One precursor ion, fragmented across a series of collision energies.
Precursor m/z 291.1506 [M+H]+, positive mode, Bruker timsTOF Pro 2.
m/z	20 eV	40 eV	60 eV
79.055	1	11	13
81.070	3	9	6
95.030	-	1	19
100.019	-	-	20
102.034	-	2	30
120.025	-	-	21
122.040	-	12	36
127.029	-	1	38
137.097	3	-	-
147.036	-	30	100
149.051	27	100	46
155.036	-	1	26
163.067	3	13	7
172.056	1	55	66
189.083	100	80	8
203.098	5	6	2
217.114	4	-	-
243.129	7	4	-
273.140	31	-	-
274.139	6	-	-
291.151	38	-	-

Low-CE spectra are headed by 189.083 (C11H10FN2+); high-CE spectra are headed by 147.036 (C8H4FN2+).
Assign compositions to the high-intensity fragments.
273.140 C16H18FN2O+, 189.083 C11H10FN2+, 172.056 C11H7FN+, 163.067 C9H8FN2+, 149.051 C8H6FN2+, 147.036 C8H4FN2+, 127.029 C8H3N2+, 122.040 C7H5FN+
What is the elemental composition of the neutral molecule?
C16H19FN2O2
What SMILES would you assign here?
N#Cc1c(F)cccc1N1CCCC1C1COCCC1O
Which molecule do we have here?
2-fluoro-6-[2-(4-hydroxyoxan-3-yl)pyrrolidin-1-yl]benzonitrile
